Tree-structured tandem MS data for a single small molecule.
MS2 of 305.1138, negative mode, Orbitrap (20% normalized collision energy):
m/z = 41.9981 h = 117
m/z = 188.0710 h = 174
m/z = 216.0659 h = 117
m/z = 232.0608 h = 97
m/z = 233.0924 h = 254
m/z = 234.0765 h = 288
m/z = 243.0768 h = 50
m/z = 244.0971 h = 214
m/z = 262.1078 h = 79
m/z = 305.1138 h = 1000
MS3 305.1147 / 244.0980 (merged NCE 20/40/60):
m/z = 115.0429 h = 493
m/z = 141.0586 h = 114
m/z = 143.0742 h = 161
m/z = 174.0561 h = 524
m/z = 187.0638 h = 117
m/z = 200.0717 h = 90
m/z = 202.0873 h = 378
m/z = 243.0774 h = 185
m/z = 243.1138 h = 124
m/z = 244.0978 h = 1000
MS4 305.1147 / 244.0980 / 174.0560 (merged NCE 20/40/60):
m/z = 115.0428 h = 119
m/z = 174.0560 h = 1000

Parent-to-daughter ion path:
C15H17N2O5-, minus CH3NO2 gives C14H14NO3-, minus C4H6O gives C10H8NO2-
adduct	[M-H]-
formula	C15H18N2O5
smiles	c12ccc(C(=O)OC)cc1CCC(NC(=O)C(C)O)C(=O)N2
